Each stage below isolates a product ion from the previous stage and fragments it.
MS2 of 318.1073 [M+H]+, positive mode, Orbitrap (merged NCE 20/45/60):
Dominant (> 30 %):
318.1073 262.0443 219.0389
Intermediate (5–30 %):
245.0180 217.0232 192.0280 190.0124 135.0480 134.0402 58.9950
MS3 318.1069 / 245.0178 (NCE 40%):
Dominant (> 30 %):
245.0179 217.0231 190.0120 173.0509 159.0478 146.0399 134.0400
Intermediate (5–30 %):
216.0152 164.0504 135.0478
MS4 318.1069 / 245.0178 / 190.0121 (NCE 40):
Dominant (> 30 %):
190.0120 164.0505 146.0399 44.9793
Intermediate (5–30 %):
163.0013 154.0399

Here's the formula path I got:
C16H17FN3OS+, minus C4H11N gives C12H6FN2OS+, minus C2HNO gives C10H5FNS+
{"formula": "C16H16FN3OS", "smiles": "CC(C)(C)NC(=O)c1csc2nc(-c3ccc(F)cc3)cn12"}
